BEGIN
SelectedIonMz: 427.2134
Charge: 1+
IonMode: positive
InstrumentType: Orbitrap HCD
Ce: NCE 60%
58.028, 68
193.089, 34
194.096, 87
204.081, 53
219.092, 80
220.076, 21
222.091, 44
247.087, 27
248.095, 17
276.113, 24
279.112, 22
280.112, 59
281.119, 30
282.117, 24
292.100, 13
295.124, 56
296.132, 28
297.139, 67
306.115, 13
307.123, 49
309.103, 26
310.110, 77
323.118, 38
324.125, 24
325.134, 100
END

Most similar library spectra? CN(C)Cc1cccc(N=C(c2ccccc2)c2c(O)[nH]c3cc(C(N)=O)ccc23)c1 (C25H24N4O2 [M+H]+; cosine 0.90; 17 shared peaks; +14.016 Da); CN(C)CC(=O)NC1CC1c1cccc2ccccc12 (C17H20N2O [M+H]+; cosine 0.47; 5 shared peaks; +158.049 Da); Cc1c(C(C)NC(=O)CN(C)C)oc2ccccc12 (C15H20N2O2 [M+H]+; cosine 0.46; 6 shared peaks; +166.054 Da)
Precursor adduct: [M+H]+
Computed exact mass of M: 426.2056
MolecularFormula: C26H26N4O2
Which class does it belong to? Indolecarboxylic acids and derivatives
Which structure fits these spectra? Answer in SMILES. CNC(=O)c1ccc2c(C(=Nc3cccc(CN(C)C)c3)c3ccccc3)c(O)[nH]c2c1
Library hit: MEK inhibitor
